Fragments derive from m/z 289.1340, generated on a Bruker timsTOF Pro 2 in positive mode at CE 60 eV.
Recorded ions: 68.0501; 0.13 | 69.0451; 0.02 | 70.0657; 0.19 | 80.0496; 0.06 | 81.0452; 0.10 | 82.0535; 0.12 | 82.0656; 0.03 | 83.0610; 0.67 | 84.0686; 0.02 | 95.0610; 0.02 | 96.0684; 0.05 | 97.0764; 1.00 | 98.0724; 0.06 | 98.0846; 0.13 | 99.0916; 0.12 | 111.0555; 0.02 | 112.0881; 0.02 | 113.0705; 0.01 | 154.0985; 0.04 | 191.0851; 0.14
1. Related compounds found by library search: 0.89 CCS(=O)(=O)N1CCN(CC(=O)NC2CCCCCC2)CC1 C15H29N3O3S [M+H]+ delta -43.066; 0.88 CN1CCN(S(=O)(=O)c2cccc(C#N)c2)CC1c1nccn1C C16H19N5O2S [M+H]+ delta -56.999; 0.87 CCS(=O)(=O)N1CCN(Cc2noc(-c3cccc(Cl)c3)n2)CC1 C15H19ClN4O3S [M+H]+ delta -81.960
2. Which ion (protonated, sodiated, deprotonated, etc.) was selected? [M+H]+
3. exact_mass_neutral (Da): 288.1256
4. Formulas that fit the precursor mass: C13H21ClF4 (-0.2 ppm), C8H19ClF2N6O (-3.4 ppm), C11H20N4O3S (+3.9 ppm), C9H22FN2O5P (+5.9 ppm), C8H18F2N4O5 (+7.6 ppm); 27 CHNOPSFCl formulas within 10 ppm
5. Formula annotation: C11H20N4O3S
6. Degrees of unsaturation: 4
7. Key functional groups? tertiary amine; sulfonamide; piperazine
8. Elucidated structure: C1CN(S(=O)(=O)CC)CCN1Cc1noc(CC)n1
9. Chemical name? 1-(ethanesulfonyl)-4-[(5-ethyl-1,2,4-oxadiazol-3-yl)methyl]piperazine
